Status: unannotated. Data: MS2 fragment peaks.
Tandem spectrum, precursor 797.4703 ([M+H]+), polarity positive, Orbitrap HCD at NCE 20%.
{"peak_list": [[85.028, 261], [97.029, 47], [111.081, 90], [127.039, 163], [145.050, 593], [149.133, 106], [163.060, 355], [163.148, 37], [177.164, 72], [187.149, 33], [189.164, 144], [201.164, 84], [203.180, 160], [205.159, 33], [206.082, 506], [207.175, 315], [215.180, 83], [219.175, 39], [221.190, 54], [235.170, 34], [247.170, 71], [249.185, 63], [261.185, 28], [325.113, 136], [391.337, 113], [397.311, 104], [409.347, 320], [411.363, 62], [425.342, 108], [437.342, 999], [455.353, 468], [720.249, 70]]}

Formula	C42H68O14
Smiles	CC1(C)CCC2(C(=O)O)CCC3(C)C(=CCC4C5(C)CCC(OC6OC(CO)C(O)C(O)C6OC6OC(CO)C(O)C(O)C6O)C(C)(CO)C5CCC43C)C2C1
Name	(3beta,5xi,9xi)-3-{[2-O-(beta-D-Glucopyranosyl)-beta-D-glucopyranosyl]oxy}-23-hydroxyolean-12-en-28-oic acid
Reported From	Hedera taurica, Hedera helix, Hedera colchica
